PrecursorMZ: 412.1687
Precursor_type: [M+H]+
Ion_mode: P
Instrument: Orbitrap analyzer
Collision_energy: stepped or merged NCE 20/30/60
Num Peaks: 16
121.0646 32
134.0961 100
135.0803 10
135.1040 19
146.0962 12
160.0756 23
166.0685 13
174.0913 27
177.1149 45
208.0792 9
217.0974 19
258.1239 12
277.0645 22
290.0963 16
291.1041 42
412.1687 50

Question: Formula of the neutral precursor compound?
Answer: C22H25N3O3S
Question: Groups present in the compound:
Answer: amide, thioether, benzene ring
Question: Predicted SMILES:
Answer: Cc1cc(C)c(NC(=O)CSc2nnc(COc3c(C)cccc3C)o2)c(C)c1
